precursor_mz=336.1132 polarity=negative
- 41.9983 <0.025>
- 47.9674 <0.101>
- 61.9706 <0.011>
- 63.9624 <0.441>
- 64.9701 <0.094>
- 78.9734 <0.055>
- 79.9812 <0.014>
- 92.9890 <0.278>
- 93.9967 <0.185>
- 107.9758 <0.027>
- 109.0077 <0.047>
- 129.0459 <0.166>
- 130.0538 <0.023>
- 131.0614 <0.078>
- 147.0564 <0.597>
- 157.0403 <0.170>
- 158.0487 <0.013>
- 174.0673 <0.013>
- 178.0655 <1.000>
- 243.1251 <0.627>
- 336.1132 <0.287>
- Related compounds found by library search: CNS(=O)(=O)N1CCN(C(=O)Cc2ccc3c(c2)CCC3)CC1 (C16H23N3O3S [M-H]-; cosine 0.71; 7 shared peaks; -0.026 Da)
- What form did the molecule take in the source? [M-H]-
- Identify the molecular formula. C14H19N5O3S
- Assign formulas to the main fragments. 243.1251 C13H15N4O-; 178.0655 C5H12N3O2S-; 93.9967 CH4NO2S-; 92.9890 CH3NO2S-; 63.9624 O2S-
- Key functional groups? amide; sulfonamide; pyridine; piperazine
- What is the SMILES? CNS(=O)(=O)N1CCN(C(=O)Cc2c[nH]c3ncccc23)CC1
- Instrument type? Orbitrap ID-X, MSn scans merged into one pseudo-MS2
- Collision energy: merged NCE 20/30/40/60
